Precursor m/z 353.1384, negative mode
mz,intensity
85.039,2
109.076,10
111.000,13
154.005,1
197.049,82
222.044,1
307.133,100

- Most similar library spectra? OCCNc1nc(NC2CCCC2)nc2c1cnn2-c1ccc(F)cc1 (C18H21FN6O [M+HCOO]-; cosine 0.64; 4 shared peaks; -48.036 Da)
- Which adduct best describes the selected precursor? [M+HCOO]-
- Possible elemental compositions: C15H21ClN4O (-0.6 ppm), C18H22F2S (-2.7 ppm), C20H20O3 (-3.4 ppm), C13H25O6P (+4.3 ppm), C7H19F3N6O4 (-5.8 ppm); 35 CHNOPSFCl formulas within 10 ppm
- What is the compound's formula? C15H21ClN4O
- Contained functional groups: amide, guanidine, benzene ring, aryl chloride
- Enter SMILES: C1CCC1CNC(N)=NCCNC(=O)c1ccc(Cl)cc1
- Instrument: Bruker timsTOF Pro 2
- Collision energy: 20/40/60 eV combined
- Collision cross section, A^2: 188.5
